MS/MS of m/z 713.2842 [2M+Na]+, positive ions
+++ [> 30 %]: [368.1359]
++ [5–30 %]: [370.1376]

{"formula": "C13H23N5O4S", "instrument": "Bruker timsTOF Pro 2", "collision_energy": "40 eV", "ccs": "247.0"}
